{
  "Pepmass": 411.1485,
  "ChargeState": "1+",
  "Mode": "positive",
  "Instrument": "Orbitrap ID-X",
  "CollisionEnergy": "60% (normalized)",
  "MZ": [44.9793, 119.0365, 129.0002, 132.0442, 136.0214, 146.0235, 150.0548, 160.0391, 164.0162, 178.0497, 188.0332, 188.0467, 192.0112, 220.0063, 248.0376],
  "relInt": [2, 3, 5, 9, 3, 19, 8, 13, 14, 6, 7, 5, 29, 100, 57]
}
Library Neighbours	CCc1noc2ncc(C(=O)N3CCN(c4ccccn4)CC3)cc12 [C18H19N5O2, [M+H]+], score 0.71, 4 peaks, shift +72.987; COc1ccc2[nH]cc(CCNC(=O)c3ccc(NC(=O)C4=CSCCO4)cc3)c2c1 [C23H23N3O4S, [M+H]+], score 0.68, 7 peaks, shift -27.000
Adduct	[M+H]+
Neutral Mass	410.1413
Candidate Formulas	C21H22N4O3S (-0.1 ppm), C9H22F4N10S2 (+1.4 ppm), C11H28FN4O7PS (+2.9 ppm), C13H21ClF2N8O3 (+4.6 ppm); 86 CHNOPSFCl formulas within 5 ppm
Formula	C21H22N4O3S
Fragments	248.0376 C12H10NO3S+, 220.0063 C10H6NO3S+, 192.0112 C9H6NO2S+, 164.0162 C8H6NOS+, 146.0235 C8H4NO2+
Groups	amide, thioether, benzene ring, pyridine, piperazine
Smiles	O=C(Nc1cccc(C(=O)N2CCN(c3ccccn3)CC2)c1)C1=CSCCO1
Name	N-{3-[4-(PYRIDIN-2-YL)PIPERAZINE-1-CARBONYL]PHENYL}-5,6-DIHYDRO-1,4-OXATHIINE-2-CARBOXAMIDE
